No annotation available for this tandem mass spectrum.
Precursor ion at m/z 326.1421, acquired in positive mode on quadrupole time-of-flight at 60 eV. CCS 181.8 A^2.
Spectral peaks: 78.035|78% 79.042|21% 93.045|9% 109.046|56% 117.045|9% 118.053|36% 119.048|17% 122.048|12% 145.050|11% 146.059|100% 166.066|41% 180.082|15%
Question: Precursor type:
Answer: [M+H]+
Question: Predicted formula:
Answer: C17H16FN5O
Question: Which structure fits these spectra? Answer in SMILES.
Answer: CC(CNC(=O)c1cncc(-n2ccnn2)c1)c1ccc(F)cc1
